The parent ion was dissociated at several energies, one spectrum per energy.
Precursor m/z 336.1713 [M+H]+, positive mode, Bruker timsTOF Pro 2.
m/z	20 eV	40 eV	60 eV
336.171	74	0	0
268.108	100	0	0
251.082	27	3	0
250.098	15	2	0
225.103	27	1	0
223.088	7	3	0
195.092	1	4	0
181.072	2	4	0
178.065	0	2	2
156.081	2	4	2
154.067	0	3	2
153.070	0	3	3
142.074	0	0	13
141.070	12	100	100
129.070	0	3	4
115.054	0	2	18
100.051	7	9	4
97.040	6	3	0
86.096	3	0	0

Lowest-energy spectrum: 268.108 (C15H14N3O2+) on top. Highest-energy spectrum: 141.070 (C11H9+) on top.
fragments: 268.108 C15H14N3O2+, 251.082 C15H11N2O2+, 250.098 C15H12N3O+, 225.103 C14H13N2O+, 141.070 C11H9+
formula: C20H21N3O2
smiles: O=C(Cc1noc(Cc2cccc3ccccc23)n1)NC1CCCC1
